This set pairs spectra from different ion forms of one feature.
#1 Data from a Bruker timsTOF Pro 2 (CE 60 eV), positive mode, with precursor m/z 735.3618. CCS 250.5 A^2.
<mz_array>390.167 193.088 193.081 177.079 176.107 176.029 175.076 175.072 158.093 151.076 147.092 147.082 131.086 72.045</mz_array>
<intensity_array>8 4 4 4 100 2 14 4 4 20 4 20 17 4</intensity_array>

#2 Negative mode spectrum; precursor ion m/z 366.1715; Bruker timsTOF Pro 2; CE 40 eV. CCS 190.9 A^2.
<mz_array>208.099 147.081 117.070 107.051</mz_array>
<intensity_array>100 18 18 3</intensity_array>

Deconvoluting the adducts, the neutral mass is 367.1773 from 735.3618 as [2M+H]+; 367.1788 from 366.1715 as [M-H]-.
Molecular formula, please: C22H25NO4
Major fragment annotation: from the [M-H]- precursor, 208.099 C11H14NO3-; 147.081 C10H11O-; 117.070 C9H9-; 107.051 C7H7O-
Canonical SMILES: COc1cccc(C(C)(CC(=O)O)NC(=O)C2CCCc3ccccc32)c1
